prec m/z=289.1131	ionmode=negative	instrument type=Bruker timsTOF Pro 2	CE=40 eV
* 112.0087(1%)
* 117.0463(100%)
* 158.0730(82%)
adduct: [M-H]-
formula: C14H18N4OS
smiles: n1c(CSC(C)C(=O)N(C)C)nc2ccccc2c1N
name: 2-{[(4-aminoquinazolin-2-yl)methyl]sulfanyl}-N,N-dimethylpropanamide
